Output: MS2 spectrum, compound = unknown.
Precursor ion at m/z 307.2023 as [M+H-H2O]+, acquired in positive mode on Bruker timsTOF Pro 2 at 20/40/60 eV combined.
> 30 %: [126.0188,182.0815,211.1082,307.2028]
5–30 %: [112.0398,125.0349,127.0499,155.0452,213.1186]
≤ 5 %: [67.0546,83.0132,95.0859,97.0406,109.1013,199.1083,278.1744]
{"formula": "C17H28N2O4", "groups": "amide; alcohol", "smiles": "CC(C)(C)OCc1cc(C(=O)NCC2(O)CCCC2(C)C)no1"}
